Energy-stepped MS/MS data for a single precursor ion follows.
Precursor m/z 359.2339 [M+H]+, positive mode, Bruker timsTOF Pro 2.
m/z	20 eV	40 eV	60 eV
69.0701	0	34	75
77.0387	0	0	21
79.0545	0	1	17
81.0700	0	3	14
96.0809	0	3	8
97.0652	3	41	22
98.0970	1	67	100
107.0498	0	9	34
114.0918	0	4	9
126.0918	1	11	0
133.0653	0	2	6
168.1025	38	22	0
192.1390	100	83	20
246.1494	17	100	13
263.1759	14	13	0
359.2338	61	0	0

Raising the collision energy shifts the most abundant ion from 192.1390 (C12H18NO+) to 98.0970 (C6H12N+).
{"fragments": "263.1759 C15H23N2O2+; 246.1494 C15H20NO2+; 192.1390 C12H18NO+; 168.1025 C9H14NO2+; 126.0918 C7H12NO+; 107.0498 C7H7O+; 98.0970 C6H12N+; 97.0652 C6H9O+", "formula": "C21H30N2O3", "smiles": "O=C(NCCC(=O)N1CCC(COc2ccccc2)CC1)C1CCCC1"}
